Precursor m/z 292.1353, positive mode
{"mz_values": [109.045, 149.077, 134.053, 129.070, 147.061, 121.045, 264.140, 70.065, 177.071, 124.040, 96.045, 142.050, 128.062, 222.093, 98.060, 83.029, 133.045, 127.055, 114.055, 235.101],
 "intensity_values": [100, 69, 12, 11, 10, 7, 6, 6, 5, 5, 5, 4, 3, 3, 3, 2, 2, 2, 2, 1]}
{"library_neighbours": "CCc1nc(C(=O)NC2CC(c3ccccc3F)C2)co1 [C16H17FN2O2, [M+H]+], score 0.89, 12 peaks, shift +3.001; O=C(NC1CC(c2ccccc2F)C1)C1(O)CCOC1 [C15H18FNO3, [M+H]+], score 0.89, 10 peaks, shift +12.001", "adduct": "[M+H]+", "formula": "C16H18FNO3", "precursor_ion": "C16H19FNO3+", "smiles": "O=C(O)C1CCN(C(=O)C2(Cc3ccccc3F)CC2)C1", "instrument": "Bruker timsTOF Pro 2", "collision_energy": "40 eV", "ccs": "161.1"}
